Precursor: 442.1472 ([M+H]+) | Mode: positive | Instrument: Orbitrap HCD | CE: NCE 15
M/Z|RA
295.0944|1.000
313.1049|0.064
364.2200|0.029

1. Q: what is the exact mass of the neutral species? 441.1397
2. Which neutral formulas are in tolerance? C19H19N7O6 (+0.5 ppm), C20H17F6N5 (+2.5 ppm), C13H21F2N7O8 (-4.6 ppm); 106 CHNOPSFCl formulas within 5 ppm
3. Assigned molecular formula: C19H19N7O6
4. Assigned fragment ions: 295.0944 C14H11N6O2+
5. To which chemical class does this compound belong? Amino acids, peptides, and analogues
6. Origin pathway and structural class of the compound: Alkaloids > Pseudoalkaloids > pteridine alkaloids
7. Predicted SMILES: Nc1nc(=O)c2nc(CNc3ccc(C(=O)NC(CCC(=O)O)C(=O)O)cc3)cnc2[nH]1
8. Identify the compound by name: 2-((4-((2-Amino-4-Oxo-1H-Pteridin-6-Yl)Methylamino)Benzoyl)Amino)Pentanedioic Acid
9. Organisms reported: Arabidopsis thaliana, Angelica sinensis and others
